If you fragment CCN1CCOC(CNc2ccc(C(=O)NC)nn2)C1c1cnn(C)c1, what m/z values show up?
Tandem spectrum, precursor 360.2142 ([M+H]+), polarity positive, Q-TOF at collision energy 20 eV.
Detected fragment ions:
72.0807 -> I=8 C4H10N+
95.0606 -> I=8 C5H7N2+
109.0766 -> I=3 C6H9N2+
126.0918 -> I=3 C7H12NO+
137.0701 -> I=2 C7H9N2O+
165.0773 -> I=5 C7H9N4O+
196.1447 -> I=61 C10H18N3O+
208.1450 -> I=29 C11H18N3O+
271.1307 -> I=34 C13H15N6O+
315.1573 -> I=6 C15H19N6O2+
360.2150 -> I=100 C17H26N7O2+
Ion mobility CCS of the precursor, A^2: 188.5
